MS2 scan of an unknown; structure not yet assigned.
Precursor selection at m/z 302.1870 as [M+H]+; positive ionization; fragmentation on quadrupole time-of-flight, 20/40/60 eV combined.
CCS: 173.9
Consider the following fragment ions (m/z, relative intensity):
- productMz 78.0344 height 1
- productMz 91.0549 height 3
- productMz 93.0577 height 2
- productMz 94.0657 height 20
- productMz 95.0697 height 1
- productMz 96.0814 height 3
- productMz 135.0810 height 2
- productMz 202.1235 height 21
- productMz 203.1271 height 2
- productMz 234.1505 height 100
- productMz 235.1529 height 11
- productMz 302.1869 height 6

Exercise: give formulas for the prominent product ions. 234.1505 C14H20NO2+, 202.1235 C13H16NO+, 96.0814 C6H10N+, 94.0657 C6H8N+, 91.0549 C7H7+. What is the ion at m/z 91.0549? C7H7+. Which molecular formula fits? C17H23N3O2. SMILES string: COC1CC(c2ncc[nH]2)N(CCOc2cccc(C)c2)C1.
